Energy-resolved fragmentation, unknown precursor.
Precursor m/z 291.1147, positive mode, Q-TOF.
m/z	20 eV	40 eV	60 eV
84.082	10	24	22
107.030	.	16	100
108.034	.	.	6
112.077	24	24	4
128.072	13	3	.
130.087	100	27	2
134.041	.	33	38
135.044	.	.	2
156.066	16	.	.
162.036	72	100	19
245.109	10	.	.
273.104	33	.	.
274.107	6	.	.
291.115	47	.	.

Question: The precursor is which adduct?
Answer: [M+H]+
Question: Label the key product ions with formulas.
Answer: 273.104 C15H14FN2O2+; 162.036 C9H5FNO+; 156.066 C7H10NO3+; 134.041 C8H5FN+; 130.087 C6H12NO2+; 128.072 C6H10NO2+; 112.077 C6H10NO+; 84.082 C5H10N+
Question: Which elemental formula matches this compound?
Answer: C15H15FN2O3
Question: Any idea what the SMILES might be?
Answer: c1ccc(F)c2cc(C(=O)N3CCCC(C(=O)O)C3)[nH]c12
